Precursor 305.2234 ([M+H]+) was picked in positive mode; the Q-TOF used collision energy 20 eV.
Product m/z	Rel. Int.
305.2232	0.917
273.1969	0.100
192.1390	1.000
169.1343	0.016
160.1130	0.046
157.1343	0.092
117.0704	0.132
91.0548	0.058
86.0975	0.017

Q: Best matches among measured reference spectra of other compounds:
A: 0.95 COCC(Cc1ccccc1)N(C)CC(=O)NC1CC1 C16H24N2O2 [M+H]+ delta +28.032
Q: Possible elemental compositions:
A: C18H28N2O2 (+3.4 ppm), C13H26F2N6 (-8.5 ppm), C23H28 (-9.8 ppm); 10 CHNOPSFCl formulas within 10 ppm
Q: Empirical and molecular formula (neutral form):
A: C18H28N2O2
Q: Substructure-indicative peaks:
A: 91.0548 = benzyl/tropylium
Q: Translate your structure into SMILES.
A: COCC(Cc1ccccc1)N(C)CC(=O)NC1CCCC1
Q: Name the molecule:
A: N-cyclopentyl-2-[(1-methoxy-3-phenylpropan-2-yl)(methyl)amino]acetamide
